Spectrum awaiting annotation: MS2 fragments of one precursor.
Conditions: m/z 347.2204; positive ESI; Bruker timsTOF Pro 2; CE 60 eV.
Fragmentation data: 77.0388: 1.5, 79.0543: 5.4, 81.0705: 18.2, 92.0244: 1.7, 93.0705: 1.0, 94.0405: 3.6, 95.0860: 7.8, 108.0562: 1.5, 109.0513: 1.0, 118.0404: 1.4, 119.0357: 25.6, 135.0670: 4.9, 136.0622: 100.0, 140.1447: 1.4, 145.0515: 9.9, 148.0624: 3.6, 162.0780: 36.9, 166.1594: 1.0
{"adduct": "[M+H]+", "formula": "C17H26N6O2", "smiles": "CC(C(=O)NCC1(CCO)CCCCC1)n1cnc2c(N)ncnc21"}
